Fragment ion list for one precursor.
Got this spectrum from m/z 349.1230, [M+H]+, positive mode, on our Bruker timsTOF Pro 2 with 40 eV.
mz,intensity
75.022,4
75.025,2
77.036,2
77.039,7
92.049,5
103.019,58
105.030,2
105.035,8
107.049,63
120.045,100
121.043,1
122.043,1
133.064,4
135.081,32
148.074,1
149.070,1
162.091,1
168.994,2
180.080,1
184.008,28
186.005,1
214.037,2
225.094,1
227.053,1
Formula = C17H20N2O4S
Rdbe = 9
Smiles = c1cc(S(=O)(=O)N(C)Cc2ccc(OCC)cc2)ccc1C(N)=O
